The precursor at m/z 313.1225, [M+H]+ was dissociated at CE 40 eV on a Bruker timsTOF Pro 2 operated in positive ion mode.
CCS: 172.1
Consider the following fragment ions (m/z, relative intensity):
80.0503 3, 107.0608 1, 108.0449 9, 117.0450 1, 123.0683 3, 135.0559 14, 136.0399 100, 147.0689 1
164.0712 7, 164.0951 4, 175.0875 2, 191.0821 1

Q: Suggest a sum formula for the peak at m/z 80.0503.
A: C5H6N+
Q: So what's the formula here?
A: C14H20N2O4S
Q: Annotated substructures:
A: amide, pyridine
Q: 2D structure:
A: CCOc1nc(C)ccc1C(=O)NC1(C)CCS(=O)(=O)C1
